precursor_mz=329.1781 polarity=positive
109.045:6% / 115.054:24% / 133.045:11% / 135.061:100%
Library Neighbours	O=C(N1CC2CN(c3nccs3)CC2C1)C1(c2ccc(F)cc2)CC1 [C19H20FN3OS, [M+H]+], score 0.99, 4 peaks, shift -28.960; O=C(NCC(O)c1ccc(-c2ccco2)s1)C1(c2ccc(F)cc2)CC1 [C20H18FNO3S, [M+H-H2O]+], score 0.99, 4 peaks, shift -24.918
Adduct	[M+H]+
Candidate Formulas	C10H23ClF2N8 (+1.8 ppm), C18H21FN4O (+2.7 ppm), C18H24N4S (-4.1 ppm); 39 CHNOPSFCl formulas within 10 ppm
Formula	C18H21FN4O
Groups	amide; benzene ring; piperidine; aryl fluoride
Smiles	O=C(N1CCC(Cn2cncn2)CC1)C1(c2ccccc2F)CC1
Instrument	Bruker timsTOF Pro 2
Collision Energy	40 eV
Ccs	173.3
